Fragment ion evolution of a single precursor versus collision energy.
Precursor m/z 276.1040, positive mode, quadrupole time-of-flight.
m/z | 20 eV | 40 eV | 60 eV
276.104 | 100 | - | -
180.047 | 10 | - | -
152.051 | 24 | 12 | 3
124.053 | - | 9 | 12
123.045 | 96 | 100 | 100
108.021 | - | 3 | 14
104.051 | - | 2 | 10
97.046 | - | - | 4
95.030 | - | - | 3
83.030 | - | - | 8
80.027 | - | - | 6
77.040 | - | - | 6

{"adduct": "[M+H]+", "fragments": "152.051 C8H7FNO+", "formula": "C15H14FNO3", "name": "4-(5-ethylfuran-2-carbonyl)-7-fluoro-3,4-dihydro-2H-1,4-benzoxazine", "smiles": "CCc1ccc(C(=O)N2CCOc3cc(F)ccc32)o1"}
